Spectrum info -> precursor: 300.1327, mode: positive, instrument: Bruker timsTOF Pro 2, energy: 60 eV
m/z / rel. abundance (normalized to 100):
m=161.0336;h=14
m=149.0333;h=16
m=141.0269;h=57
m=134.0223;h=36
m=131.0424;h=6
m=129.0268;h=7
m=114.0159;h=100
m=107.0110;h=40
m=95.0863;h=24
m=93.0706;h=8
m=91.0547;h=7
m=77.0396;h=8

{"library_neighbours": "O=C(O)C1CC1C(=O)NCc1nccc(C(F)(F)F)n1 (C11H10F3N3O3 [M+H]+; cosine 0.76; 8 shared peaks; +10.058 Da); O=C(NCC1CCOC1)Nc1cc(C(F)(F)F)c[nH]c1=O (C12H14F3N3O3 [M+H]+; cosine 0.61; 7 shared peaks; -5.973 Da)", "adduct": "[M+H]+", "neutral_mass": "299.1245", "formula": "C14H16F3N3O", "fragments": "161.0336 C6H4F3N2+; 149.0333 C5H4F3N2+; 95.0863 C7H11+", "groups": "amide; pyrimidine; trifluoromethyl", "smiles": "O=C(NCc1nccc(C(F)(F)F)n1)C(C1CC1)C1CC1"}
